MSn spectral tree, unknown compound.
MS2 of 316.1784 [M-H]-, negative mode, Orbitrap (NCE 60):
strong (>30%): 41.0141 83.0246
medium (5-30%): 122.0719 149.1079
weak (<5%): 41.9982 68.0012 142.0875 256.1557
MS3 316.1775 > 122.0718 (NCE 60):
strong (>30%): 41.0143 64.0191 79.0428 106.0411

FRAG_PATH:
C16H22N5O2- -(C10H14N2O2)-> C6H8N3-
- Formula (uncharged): C16H23N5O2
- Resolved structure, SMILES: C(C)(C)(NC(=O)c1cc(C2CCCCC2)[nH]n1)c1noc(C)n1
